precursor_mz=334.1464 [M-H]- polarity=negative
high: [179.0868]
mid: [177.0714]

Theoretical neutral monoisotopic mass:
335.1533
Write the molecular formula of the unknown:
C18H22FNO4
Can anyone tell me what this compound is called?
1-[4-(3-fluorophenyl)oxane-4-carbonyl]piperidine-3-carboxylic acid
Suggested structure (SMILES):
O=C(O)C1CCCN(C(=O)C2(c3cccc(F)c3)CCOCC2)C1
Instrument:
Bruker timsTOF Pro 2
CE:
40 eV
Collision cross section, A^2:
186.5
